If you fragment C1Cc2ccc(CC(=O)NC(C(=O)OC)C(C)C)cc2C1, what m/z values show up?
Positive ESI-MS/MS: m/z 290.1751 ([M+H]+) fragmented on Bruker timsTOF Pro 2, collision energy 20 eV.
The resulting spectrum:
       mass/charge Relative intensity
           72.0811                 53
          131.0861                 64
          132.1024                100
          230.1545                 37
          258.1490                  6
          290.1754                  9
CCS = 168.3
